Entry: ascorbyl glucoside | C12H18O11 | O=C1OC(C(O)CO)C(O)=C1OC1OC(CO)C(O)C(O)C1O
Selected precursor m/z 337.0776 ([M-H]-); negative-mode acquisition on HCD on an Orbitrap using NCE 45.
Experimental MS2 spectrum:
71.013 (332), 85.029 (421), 99.008 (292), 113.024 (341), 113.996 (902), 174.017 (999), 277.056 (222)
